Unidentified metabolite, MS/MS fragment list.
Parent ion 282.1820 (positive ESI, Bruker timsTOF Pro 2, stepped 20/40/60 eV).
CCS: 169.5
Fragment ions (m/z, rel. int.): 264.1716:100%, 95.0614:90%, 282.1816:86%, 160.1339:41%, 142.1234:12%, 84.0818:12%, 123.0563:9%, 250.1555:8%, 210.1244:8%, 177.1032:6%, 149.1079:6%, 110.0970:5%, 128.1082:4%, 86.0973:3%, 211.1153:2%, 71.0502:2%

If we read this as [M+H]+, the neutral should be 282.1820 - 1.0073 = 281.1747 Da.
11 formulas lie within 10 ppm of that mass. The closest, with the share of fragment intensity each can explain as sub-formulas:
C11H24FN3O4 -1.3 ppm, 56%
C14H23N3O3 +2.8 ppm, 99%
C9H24ClN7O +5.8 ppm, 50%
C12H20FN7 -6.0 ppm, 37%
C8H24N7O2P +6.5 ppm, 67%
Of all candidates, C14H23N3O3 explains the product ions best (+2.8 ppm, RDBE 5).
Taking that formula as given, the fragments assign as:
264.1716 C14H22N3O2+, loss of water (H2O)
250.1555 C13H20N3O2+, loss of methanol (CH4O)
160.1339 C8H18NO2+, loss of C6H6N2O
142.1234 C8H16NO+, loss of C6H8N2O2
123.0563 C6H7N2O+, loss of C8H17NO2
95.0614 C5H7N2+, loss of C9H17NO3
84.0818 C5H10N+, loss of C9H14N2O3
Portions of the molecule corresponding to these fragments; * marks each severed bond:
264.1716 *C(COC)CN(CC(*)(C)C)C(=O)Cc1cc(C)[nH]n1
250.1555 *CC1CN(C(=O)Cc2cc(C)[nH]n2)CC(C)(C)O1
160.1339 *N1CC(COC)OC(C)(C)C1
123.0563 *C(=O)Cc1cc(C)[nH]n1
So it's COCC1CN(C(=O)Cc2cc(C)[nH]n2)CC(C)(C)O1, which fits C14H23N3O3.
